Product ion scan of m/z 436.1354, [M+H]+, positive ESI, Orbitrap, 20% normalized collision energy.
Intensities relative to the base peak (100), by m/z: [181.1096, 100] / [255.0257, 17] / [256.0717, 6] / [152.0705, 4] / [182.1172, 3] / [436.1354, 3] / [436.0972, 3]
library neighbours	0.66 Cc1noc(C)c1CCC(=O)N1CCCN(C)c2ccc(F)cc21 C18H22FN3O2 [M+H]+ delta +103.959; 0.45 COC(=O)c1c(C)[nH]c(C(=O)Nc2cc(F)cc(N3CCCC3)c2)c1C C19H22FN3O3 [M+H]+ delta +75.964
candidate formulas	C19H21N3O9 (+0.8 ppm), C12H22Cl2F3N9O (+1.1 ppm), C20H25N3O4S2 (-1.2 ppm), C11H27FN7O4PS2 (-1.5 ppm), C19H25Cl2F2N3O2 (-2.4 ppm); 108 CHNOPSFCl formulas within 5 ppm
formula	C20H25N3O4S2
groups	aniline nitrogen, sulfonamide, benzene ring, thiophene, pyrazole
smiles	CCOc1ccc(OCC)c(NS(=O)(=O)c2c(C)sc(C)c2-c2cc(C)[nH]n2)c1
